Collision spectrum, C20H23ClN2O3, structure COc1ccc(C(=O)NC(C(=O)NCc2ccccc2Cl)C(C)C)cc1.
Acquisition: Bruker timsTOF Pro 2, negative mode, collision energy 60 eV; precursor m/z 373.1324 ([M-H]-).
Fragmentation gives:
92.0256/91  93.0343/63(C6H5O-)  107.0491/13(C7H7O-)  118.0309/14(C7H4NO-)  120.0224/100  150.0550/6(C8H8NO2-)  176.0687/12  190.0530/2  195.0312/6(C9H8ClN2O-)  202.0495/3(C11H8NO3-)
Collision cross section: 194.0
